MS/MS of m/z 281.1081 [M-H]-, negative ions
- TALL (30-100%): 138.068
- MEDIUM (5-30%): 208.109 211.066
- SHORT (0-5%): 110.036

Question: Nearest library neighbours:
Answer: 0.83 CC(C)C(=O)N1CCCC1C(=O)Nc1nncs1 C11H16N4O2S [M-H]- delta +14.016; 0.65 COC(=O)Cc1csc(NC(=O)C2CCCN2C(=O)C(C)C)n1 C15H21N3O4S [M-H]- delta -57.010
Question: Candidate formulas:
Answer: C12H24ClO3P (+0.8 ppm), C20H14N2 (-1.1 ppm), C12H18N4O2S (+1.2 ppm), C10H20FN2O4P (+3.2 ppm), C9H17ClF2N6 (-6.2 ppm); 26 CHNOPSFCl formulas within 10 ppm
Question: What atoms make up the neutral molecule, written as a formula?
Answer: C12H18N4O2S
Question: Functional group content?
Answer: amide, pyrrolidine
Question: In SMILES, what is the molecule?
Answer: CCCC(=O)N1CCCC1C(=O)Nc1nc(C)ns1
Question: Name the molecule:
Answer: 1-butanoyl-N-(3-methyl-1,2,4-thiadiazol-5-yl)pyrrolidine-2-carboxamide
Question: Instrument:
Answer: Bruker timsTOF Pro 2
Question: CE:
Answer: 40 eV
Question: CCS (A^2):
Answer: 167.3
